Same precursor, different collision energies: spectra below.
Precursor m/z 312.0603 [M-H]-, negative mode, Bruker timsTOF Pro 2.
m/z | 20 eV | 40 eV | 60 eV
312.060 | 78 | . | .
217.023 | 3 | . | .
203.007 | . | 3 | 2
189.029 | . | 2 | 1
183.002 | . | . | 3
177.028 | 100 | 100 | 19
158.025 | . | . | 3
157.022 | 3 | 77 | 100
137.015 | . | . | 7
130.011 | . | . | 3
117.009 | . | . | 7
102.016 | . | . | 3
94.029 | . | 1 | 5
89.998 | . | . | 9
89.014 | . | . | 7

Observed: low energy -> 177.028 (C6H4F3N2O-) base peak; high energy -> 157.022 (C6H3F2N2O-) base peak.
Which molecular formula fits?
C13H10F3N3O3
Structure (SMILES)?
O=C(Cn1ccccc1=O)Nc1cc(C(F)(F)F)c[nH]c1=O
